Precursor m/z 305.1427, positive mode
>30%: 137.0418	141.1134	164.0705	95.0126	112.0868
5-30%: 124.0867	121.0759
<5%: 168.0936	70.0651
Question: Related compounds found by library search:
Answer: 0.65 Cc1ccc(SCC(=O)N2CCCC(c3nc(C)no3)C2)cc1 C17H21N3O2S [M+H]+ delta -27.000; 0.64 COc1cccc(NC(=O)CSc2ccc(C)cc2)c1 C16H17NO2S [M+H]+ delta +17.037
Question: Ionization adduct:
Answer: [M+H]+
Question: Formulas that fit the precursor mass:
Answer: C15H20N4OS (-1.2 ppm), C9H23Cl2FN6 (+2.9 ppm), C10H23F2N2O4P (-3.0 ppm), C11H23ClF2N2O3 (-3.6 ppm), C8H17FN10S (+3.9 ppm); 17 CHNOPSFCl formulas within 5 ppm
Question: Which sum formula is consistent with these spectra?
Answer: C15H20N4OS
Question: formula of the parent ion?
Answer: C15H21N4OS+
Question: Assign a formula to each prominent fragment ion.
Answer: 141.1134 C6H13N4+; 137.0418 C8H9S+; 124.0867 C6H10N3+; 112.0868 C5H10N3+; 70.0651 C4H8N+
Question: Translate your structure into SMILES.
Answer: CC(CNC(=O)C1CCCc2sccc21)c1nncn1C
Question: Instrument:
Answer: Orbitrap ID-X
Question: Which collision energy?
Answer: NCE 45
